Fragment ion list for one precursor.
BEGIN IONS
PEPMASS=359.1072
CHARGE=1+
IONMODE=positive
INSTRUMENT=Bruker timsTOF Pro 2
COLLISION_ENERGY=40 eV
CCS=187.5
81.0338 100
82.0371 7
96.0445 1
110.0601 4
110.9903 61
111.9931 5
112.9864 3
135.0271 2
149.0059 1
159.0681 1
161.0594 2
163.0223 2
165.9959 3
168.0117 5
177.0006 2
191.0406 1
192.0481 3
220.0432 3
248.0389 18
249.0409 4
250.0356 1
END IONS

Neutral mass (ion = [M+H]+): 359.1072 - 1.0073 = 358.0999 Da.
Of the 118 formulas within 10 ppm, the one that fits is C18H18N2O4S (+3.3 ppm, RDBE 11).
Major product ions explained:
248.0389 C12H10NO3S+, loss of C6H9NO
168.0117 C7H6NO2S+, loss of C11H13NO2
110.9903 C5H3OS+, loss of C13H16N2O3
110.0601 C6H8NO+, loss of C12H11NO3S
81.0338 C5H5O+, loss of C13H14N2O3S
With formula C18H18N2O4S, the structure that explains the spectrum is CN(Cc1ccco1)C(=O)c1ccc(C(=O)N(C)Cc2ccco2)s1.
